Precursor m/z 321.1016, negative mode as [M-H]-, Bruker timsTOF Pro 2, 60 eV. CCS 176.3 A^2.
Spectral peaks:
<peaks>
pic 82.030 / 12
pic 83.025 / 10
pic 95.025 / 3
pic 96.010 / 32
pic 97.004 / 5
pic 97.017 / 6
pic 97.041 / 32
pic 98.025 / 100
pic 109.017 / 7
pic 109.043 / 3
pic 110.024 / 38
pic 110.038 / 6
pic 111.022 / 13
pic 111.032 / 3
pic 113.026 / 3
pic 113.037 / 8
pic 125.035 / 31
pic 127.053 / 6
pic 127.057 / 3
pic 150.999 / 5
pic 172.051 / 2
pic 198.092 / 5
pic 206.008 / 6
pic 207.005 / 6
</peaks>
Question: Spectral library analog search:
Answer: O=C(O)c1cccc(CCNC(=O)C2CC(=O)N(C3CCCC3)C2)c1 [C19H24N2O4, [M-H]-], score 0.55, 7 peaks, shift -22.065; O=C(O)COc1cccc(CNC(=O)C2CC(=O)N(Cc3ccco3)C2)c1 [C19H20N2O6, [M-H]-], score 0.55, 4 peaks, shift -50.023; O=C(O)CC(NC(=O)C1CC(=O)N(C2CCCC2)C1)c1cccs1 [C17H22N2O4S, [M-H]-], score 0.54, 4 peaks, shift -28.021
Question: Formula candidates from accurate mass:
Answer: C16H19ClN2O3 (+1.4 ppm), C8H17F3N4O6 (-3.5 ppm), C9H15F5N4O3 (+7.6 ppm), C14H18ClF3N2O (+9.0 ppm); 60 CHNOPSFCl formulas within 10 ppm
Question: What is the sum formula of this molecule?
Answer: C16H19ClN2O3
Question: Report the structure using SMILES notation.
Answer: CC(C)C(C(=O)N1CC2(CNC(=O)O2)C1)c1cccc(Cl)c1
